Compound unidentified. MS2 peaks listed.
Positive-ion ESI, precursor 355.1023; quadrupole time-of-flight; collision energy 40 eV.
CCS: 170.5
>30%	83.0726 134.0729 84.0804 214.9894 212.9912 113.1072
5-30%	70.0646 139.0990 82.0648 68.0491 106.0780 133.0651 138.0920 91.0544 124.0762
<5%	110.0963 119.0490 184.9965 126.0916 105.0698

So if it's [M+H]+, the molecule itself is 355.1023 - 1.0073 = 354.0950 Da.
Allowing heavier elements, C16H23BrN2O2 fits at +2.1 ppm (RDBE 6).
Assigned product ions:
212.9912 C9H10BrO+, loss of C7H14N2O
139.0990 C8H13NO+, loss of C8H11BrNO
134.0729 C9H10O+, loss of C7H14BrN2O
113.1072 C6H13N2+, loss of C10H11BrO2
84.0804 C5H10N+, loss of C11H14BrNO2; tetrahydropyridinium (piperidine type)
83.0726 C5H9N+, loss of C11H15BrNO2
70.0646 C4H8N+, loss of C12H16BrNO2
Proposed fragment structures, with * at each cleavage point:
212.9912 *C(C)Oc1ccc(C)cc1Br
139.0990 *C1CCN(C(=O)C(*)C)CC1
134.0729 *c1cc(C)ccc1OC(*)C
113.1072 *N1CCC(NC)CC1
The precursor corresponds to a C16H23BrN2O2 species with structure CNC1CCN(C(=O)C(C)Oc2ccc(C)cc2Br)CC1.
